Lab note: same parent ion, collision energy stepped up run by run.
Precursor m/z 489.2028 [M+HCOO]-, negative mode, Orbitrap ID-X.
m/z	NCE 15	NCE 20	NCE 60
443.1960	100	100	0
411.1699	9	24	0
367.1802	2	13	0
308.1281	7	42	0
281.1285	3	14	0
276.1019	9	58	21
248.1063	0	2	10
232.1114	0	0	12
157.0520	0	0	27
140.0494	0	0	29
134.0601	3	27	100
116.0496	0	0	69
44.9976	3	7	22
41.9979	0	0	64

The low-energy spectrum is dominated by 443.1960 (C27H27N2O4-), the high-energy spectrum by 134.0601 (C8H8NO-).
Formula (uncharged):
C27H28N2O4
Elucidated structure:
COC(=O)C(Cc1ccccc1)NC(=O)C(Cc1ccccc1)NC(=O)c1ccc(C)cc1
